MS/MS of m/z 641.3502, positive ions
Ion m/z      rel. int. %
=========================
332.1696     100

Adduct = [2M+Na]+
Formula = C14H23N5O3
Precursor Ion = C28H46N10NaO6+
Fragments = 332.1696 C14H23N5NaO3+
Instrument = Bruker timsTOF Pro 2
Collision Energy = 20 eV
Ccs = 254.1
